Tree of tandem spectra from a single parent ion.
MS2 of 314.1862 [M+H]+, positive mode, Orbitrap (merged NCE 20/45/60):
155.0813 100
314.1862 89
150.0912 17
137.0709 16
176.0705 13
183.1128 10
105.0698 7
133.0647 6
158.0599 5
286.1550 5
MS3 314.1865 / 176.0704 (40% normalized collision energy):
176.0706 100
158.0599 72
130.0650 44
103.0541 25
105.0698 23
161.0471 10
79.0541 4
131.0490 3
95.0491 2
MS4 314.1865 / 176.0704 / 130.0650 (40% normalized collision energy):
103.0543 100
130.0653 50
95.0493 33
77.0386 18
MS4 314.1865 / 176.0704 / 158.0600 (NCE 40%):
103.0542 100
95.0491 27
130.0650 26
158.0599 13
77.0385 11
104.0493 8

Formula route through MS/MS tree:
C18H24N3O2+, minus C8H14N2 gives C10H10NO2+, minus CH2O2 gives C9H8N+
C18H24N3O2+, minus C8H14N2 gives C10H10NO2+, minus H2O gives C10H8NO+
What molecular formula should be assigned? C18H23N3O2. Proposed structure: CCn1nc(C(C)C)cc1C(=O)N1CCc2ccc(O)cc2C1.
